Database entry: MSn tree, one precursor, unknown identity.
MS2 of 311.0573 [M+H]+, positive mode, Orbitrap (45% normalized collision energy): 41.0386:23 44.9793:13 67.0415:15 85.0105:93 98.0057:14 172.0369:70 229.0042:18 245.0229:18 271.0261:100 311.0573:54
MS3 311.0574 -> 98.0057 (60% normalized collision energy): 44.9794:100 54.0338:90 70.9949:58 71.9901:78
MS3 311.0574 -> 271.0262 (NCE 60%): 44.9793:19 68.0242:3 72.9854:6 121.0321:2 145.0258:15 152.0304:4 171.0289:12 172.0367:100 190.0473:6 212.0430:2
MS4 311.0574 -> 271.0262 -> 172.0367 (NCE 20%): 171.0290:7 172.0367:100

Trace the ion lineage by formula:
C13H10F3N4S+ -(C3H4)-> C10H6F3N4S+
Q: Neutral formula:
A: C13H9F3N4S
Q: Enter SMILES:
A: c1ccc(C(F)(F)F)cc1-c1nnc2sc(C3CC3)nn12
Q: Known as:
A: 6-cyclopropyl-3-[3-(trifluoromethyl)phenyl][1,2,4]triazolo[3,4-b][1,3,4]thiadiazole
